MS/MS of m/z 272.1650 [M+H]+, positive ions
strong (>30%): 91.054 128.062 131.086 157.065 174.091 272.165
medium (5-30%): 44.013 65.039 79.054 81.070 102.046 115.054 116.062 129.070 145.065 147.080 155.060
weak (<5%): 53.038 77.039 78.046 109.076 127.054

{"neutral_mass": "271.1572", "formula": "C17H21NO2", "fragments": "174.091 C11H12NO+, 157.065 C11H9O+, 131.086 C10H11+, 128.062 C10H8+, 91.054 C7H7+, 81.070 C6H9+, 65.039 C5H5+, 44.013 CH2NO+", "diagnostic_ions": "91.054 = benzyl/tropylium", "smiles": "O=C(NC1CCC(O)CC1)c1ccc2c(c1)CCC=C2", "name": "N-[(1r,4r)-4-hydroxycyclohexyl]-7,8-dihydronaphthalene-2-carboxamide", "instrument": "Orbitrap ID-X, MSn scans merged into one pseudo-MS2", "collision_energy": "stepped or merged NCE 20/30/40/60"}
